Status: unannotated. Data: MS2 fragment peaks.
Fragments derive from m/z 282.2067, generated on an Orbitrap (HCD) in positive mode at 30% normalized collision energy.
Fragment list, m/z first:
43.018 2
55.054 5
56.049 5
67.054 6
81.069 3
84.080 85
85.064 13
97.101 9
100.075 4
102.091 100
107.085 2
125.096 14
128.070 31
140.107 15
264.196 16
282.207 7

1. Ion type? [M+H]+
2. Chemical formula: C16H27NO3
3. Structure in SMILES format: O=C(C(C)C(=O)CCCCC=CC)N1CCCC1CO
4. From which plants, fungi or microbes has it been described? Penicillium citrinum
